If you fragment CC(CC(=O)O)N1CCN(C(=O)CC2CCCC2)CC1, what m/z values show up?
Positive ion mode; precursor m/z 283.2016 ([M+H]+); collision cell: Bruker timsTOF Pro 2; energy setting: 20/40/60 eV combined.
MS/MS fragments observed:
**tall, >30%** 113.108 [C6H13N2+]; 173.129 [C8H17N2O2+]; 223.181 [C13H23N2O+]; 283.202 [C15H27N2O3+]
**medium, 5-30%** 83.086 [C6H11+]; 84.082 [C5H10N+]; 87.092 [C4H11N2+]; 240.160 [C13H22NO3+]
Collision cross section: 174.0
